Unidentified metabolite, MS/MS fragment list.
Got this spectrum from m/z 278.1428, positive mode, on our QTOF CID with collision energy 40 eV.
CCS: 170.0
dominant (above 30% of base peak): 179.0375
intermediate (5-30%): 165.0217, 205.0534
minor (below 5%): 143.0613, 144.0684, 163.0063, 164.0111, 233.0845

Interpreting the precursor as [M+H]+ gives M = 278.1428 - 1.0073, i.e. 277.1355 Da.
12 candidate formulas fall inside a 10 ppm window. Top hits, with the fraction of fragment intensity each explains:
C10H17F2N5O2 +1.8 ppm, 93%
C12H23NO4S +2.7 ppm, 94%
C15H20ClN3 +3.4 ppm, 96%
m/z 144.0684 cannot arise from C12H23NO4S, but from C15H20ClN3 it is readily C9H8N2+.
Taking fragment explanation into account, C15H20ClN3 ranks highest (+3.4 ppm; RDBE 7).
So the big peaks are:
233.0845 C13H14ClN2+, loss of dimethylamine or ethylamine (C2H7N)
205.0534 C11H10ClN2+, loss of C4H11N
179.0375 C9H8ClN2+, loss of C6H13N
165.0217 C8H6ClN2+, loss of C7H15N
163.0063 C8H4ClN2+, loss of C7H17N
Bond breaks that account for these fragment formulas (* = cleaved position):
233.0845 *C1CCCN(c2ccc(C#N)c(Cl)c2)CC1
Compound: CN(C)C1CCCN(c2ccc(C#N)c(Cl)c2)CC1; Formula: C15H20ClN3
